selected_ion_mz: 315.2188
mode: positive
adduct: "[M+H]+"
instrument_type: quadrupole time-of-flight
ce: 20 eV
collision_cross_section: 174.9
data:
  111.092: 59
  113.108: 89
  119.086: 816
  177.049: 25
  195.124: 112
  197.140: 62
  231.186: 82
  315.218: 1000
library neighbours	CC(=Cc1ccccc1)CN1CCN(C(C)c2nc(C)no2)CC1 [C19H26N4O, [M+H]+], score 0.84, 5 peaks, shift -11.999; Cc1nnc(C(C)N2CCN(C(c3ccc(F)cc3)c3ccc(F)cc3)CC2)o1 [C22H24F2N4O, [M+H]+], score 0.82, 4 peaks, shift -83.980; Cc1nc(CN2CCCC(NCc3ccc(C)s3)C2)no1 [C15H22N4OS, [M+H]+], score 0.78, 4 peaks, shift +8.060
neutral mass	314.2107
formula	C18H26N4O
groups	tertiary amine, benzene ring
name	1-[(2,4-dimethylphenyl)methyl]-4-[(5-methyl-1,2,4-oxadiazol-3-yl)methyl]-1,4-diazepane
smiles	Cc1ccc(CN2CCCN(Cc3noc(C)n3)CC2)c(C)c1
